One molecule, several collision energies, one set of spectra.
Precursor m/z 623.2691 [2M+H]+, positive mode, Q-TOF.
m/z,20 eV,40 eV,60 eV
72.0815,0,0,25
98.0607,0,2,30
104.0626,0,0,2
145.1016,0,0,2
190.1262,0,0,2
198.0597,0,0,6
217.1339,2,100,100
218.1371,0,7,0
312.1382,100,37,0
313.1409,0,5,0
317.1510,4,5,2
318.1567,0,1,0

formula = C14H21N3O3S
smiles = CNS(=O)(=O)Cc1ccc(CNC(=O)N2CCCC2)cc1
name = N-({4-[(methylsulfamoyl)methyl]phenyl}methyl)pyrrolidine-1-carboxamide
